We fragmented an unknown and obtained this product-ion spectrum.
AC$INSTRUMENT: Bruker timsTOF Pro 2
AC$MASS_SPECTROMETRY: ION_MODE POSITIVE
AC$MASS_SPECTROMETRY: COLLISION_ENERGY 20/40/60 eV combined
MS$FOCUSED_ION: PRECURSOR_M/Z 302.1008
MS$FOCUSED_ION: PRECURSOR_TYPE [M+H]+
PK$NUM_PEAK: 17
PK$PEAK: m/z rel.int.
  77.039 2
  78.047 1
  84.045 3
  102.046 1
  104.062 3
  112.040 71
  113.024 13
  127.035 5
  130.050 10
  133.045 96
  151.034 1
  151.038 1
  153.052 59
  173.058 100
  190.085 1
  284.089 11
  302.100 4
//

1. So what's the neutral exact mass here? 301.0926
2. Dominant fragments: 173.058 C9H8F3+, 113.024 C5H5O3+, 112.040 C5H6NO2+
3. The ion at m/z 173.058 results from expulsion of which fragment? C5H7NO3
4. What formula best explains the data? C14H14F3NO3
5. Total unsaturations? 7
6. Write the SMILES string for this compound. CC(NC(=O)C1CC1C(=O)O)c1ccc(C(F)(F)F)cc1
